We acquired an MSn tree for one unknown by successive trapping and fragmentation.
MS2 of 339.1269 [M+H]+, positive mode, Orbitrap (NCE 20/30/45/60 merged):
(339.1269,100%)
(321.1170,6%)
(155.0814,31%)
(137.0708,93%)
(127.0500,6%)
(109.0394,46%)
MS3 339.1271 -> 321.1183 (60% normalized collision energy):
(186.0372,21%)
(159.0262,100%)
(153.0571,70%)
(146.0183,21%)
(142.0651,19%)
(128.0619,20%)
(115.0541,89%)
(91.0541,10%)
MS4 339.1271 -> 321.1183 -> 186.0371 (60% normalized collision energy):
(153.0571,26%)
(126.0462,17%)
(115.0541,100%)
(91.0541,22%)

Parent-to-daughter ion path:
C18H19N4OS+ -(H2O)-> C18H17N4S+ -(C7H9N3)-> C11H8NS+
Q: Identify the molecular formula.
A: C18H18N4OS
Q: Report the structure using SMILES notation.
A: CCn1nc(C(=O)Nc2nc3c(s2)CCc2ccccc2-3)cc1C
